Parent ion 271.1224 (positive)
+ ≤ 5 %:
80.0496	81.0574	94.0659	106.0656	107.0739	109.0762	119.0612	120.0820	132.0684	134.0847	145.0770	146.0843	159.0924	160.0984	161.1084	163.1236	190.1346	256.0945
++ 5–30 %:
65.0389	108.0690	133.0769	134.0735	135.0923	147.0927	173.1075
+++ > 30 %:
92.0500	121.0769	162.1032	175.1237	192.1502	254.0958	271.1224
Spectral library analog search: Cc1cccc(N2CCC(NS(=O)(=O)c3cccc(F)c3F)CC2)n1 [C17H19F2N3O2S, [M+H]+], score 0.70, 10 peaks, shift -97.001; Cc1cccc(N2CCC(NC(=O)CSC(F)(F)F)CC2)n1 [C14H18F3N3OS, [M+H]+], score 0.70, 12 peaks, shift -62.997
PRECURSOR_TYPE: [M+H]+
Which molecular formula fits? C11H18N4O2S
Compute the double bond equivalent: 5
Name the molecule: N-[1-(6-methylpyridin-2-yl)piperidin-4-yl]aminosulfonamide
Structure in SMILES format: Cc1cccc(N2CCC(NS(N)(=O)=O)CC2)n1
Instrument: Bruker timsTOF Pro 2
CE: stepped 20/40/60 eV
Collision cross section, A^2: 154.2
